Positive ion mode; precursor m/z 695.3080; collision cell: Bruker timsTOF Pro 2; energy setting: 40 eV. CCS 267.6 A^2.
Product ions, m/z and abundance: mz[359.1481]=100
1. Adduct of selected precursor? [2M+Na]+
2. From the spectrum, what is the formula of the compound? C19H20N4O2
3. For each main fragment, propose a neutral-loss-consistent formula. 359.1481 C19H20N4NaO2+
